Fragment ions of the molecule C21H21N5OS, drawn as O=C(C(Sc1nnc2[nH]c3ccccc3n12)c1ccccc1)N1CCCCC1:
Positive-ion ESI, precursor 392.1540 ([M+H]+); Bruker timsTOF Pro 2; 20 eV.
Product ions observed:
<peaks>
{392.155, 71} C21H22N5OS+
{309.063, 7}
{307.065, 94} C16H11N4OS+
{279.070, 9} C15H11N4S+
{202.123, 8} C13H16NO+
{174.129, 100} C12H16N+
</peaks>
